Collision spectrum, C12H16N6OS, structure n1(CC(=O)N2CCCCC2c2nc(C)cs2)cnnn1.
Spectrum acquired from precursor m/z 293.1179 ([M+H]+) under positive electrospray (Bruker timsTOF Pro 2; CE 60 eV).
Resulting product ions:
# major (> 30 %)
84.0808, 100.0217, 112.0219, 113.0293, 126.0376, 137.0298, 138.0374, 150.0379
# moderate (5–30 %)
70.9950, 72.0028, 73.0108, 94.0652, 123.0141, 152.0531
